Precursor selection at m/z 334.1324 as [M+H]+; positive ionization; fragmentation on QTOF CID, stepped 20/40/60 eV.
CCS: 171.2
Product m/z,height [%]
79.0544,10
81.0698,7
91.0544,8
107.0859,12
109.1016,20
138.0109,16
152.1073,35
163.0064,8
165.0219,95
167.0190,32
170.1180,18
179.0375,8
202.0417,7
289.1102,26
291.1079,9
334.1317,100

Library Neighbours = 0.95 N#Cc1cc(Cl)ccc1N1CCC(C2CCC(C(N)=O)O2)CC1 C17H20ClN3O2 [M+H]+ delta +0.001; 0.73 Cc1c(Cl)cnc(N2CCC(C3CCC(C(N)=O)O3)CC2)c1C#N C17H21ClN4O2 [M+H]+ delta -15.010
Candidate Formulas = C12H17F2N5O4 (+0.8 ppm), C14H23NO6S (+1.5 ppm), C17H20ClN3O2 (+2.2 ppm), C10H22F3N5S2 (-5.2 ppm), C12H22F3NO4S (+8.9 ppm); 59 CHNOPSFCl formulas within 10 ppm
Formula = C17H20ClN3O2
Fragments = 289.1102 C16H18ClN2O+; 170.1180 C9H16NO2+; 165.0219 C8H6ClN2+; 152.1073 C9H14NO+; 109.1016 C8H13+
Smiles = N#Cc1ccc(Cl)cc1N1CCC(C2CCC(C(N)=O)O2)CC1
Name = (2R,5S)-5-[1-(5-chloro-2-cyanophenyl)piperidin-4-yl]oxolane-2-carboxamide
